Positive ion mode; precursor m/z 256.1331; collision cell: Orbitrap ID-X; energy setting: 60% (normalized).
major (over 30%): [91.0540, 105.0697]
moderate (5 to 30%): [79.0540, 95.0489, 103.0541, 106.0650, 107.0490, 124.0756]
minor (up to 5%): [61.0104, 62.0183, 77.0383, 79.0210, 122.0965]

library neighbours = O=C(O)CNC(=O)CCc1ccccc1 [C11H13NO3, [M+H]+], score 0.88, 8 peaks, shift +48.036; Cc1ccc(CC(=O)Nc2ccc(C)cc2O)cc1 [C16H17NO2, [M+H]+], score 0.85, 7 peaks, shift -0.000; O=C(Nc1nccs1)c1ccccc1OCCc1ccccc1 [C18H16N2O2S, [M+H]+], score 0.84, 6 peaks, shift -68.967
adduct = [M+H]+
neutral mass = 255.1259
formula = C16H17NO2
fragments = 105.0697 C8H9+; 91.0540 C7H7+; 79.0540 C6H7+
diagnostic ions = 91.0540 = benzyl/tropylium
smiles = Cc1ccc(O)c(NC(=O)CCc2ccccc2)c1
